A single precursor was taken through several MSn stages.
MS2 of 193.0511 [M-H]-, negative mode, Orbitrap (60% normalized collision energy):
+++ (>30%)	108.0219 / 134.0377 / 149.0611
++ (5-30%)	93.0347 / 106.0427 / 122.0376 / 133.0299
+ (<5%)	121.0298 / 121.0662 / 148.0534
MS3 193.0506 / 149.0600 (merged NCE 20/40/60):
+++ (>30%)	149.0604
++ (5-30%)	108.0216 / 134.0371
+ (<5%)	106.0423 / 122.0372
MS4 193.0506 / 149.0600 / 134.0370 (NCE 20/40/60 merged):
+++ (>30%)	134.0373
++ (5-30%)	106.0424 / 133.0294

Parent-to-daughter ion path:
C10H9O4-, minus CO2 gives C9H9O2-, minus CH3 gives C8H6O2-
{"formula": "C10H10O4", "smiles": "O=C(O)C1COc2c(O)cccc2C1"}
